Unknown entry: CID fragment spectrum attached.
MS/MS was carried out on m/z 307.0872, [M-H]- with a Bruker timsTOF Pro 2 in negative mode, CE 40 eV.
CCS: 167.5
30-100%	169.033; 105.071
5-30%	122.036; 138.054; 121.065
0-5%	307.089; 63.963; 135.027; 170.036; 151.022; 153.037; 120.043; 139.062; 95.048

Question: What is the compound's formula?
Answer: C13H16N4O3S
Question: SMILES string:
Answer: Cc1ccc(C)c(S(=O)(=O)Nc2n[nH]c(C)c2C(N)=O)c1
